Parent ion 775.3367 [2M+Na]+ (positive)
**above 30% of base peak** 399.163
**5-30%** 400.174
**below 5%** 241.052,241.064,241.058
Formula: C18H24N4O5
Instrument: Bruker timsTOF Pro 2
Collision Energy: 60 eV
Ccs: 260.6
